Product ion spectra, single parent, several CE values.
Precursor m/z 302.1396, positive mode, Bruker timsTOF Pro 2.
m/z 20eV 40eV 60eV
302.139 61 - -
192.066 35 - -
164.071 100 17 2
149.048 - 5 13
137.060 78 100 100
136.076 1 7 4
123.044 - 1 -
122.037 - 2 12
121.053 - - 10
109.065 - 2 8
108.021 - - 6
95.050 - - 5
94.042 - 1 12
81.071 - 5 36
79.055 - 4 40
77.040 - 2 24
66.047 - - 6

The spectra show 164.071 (C9H10NO2+) as the strongest signal at low energy, with 137.060 (C8H9O2+) taking its place at high energy.
1. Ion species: [M+H]+
2. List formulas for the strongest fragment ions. 192.066 C10H10NO3+, 164.071 C9H10NO2+, 149.048 C8H7NO2+, 137.060 C8H9O2+, 122.037 C7H6O2+, 121.053 C7H7NO+, 94.042 C6H6O+, 81.071 C6H9+
3. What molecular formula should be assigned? C17H19NO4
4. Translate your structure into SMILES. Cc1cc(C(=O)N2CCOc3ccc(OC)cc32)oc1CC
